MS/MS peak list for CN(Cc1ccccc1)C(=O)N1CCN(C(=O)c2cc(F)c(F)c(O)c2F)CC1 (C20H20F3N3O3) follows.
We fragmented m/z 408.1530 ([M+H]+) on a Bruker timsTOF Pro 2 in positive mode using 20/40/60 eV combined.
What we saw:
over 30%: 91.055 [C7H7+]
5 to 30%: 175.000 [C7H2F3O2+],259.069 [C11H10F3N2O2+],351.132
up to 5%: 316.091 [C13H13F3N3O3+],408.153 [C20H21F3N3O3+]
CCS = 187.1
